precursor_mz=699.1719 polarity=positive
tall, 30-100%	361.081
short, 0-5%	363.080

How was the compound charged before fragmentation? [2M+Na]+. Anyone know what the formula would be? C13H17F3N2O3S. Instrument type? Bruker timsTOF Pro 2. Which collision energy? 20/40/60 eV combined. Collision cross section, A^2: 240.7.
